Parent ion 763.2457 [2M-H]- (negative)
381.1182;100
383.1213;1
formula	C17H17F3N4O3
fragments	381.1182 C17H16F3N4O3-
instrument	Bruker timsTOF Pro 2
collision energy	20 eV
ccs	260.8
